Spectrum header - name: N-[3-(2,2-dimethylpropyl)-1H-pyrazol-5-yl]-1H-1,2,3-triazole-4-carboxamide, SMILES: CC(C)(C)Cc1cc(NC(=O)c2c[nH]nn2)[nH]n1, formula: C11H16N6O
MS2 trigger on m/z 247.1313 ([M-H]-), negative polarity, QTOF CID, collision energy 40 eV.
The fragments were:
strong (>30%): 121.0281 178.0988 [C9H12N3O-]
medium (5-30%): 107.0489 119.0480 120.0440 162.1032 [C9H12N3-] 164.1191 [C9H14N3-] 177.1142
